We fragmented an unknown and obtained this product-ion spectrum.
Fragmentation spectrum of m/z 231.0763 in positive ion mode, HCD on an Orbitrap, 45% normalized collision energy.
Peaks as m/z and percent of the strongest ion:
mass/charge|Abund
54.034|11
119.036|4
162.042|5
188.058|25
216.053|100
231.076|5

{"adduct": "[M+H]+", "neutral_mass": "230.0691", "fragments": "216.053 C11H8N2O3+, 188.058 C10H8N2O2+", "formula": "C12H10N2O3", "rdbe": "9", "smiles": "COc1ccccc1-c1ncc(C(=O)O)cn1"}
